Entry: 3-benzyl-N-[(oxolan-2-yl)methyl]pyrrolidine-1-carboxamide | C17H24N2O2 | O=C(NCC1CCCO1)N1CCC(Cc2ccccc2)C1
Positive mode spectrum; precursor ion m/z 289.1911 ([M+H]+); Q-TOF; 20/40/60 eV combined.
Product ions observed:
91.055;60 (C7H7+)
103.055;2 (C8H7+)
105.071;8 (C8H9+)
115.055;15 (C9H7+)
117.071;34 (C9H9+)
128.063;10 (C10H8+)
130.079;9 (C10H10+)
143.086;16 (C11H11+)
145.102;56 (C11H13+)
160.113;3 (C11H14N+)
162.128;14 (C11H16N+)
188.108;44 (C12H14NO+)
289.192;100 (C17H25N2O2+)
CCS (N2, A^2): 172.3
